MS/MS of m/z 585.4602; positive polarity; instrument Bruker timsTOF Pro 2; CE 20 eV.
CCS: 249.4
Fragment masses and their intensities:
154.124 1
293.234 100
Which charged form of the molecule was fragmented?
[2M+H]+
Identify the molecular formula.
C16H28N4O
Exercise: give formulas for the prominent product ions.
293.234 C16H29N4O+
Structural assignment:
Cc1[nH]ncc1CCCNC(=O)N1CC(C)CCCC1C
